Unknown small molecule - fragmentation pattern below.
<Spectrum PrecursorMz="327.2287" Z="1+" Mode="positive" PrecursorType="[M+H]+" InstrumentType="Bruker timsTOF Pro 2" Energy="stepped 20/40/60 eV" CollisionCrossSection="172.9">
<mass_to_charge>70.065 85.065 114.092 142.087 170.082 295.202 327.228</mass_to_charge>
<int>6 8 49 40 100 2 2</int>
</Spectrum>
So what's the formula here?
C17H30N2O4
Tentative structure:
COC1CCC(CCNC(=O)CN2CCCCC(O)C2=O)CC1
